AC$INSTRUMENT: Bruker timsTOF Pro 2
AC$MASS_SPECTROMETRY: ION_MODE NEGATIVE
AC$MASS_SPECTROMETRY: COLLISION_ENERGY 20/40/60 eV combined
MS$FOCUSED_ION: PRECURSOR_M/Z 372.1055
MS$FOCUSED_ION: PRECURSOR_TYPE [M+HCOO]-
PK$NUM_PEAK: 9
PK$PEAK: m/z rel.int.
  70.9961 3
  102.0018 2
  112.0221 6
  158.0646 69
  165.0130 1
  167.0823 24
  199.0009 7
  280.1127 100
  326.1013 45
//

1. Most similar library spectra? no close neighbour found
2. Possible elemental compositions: C14H21N3O2S2 (-0.7 ppm), C13H26ClNO2S2 (-6.3 ppm), C13H17F4NO4 (-6.3 ppm), C12H20F3N3S2 (+6.8 ppm); 56 CHNOPSFCl formulas within 10 ppm
3. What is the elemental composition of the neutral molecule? C14H21N3O2S2
4. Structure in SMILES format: Cc1nc(C)c(C(=O)N2CSCC2C(=O)NC(C)(C)C)s1
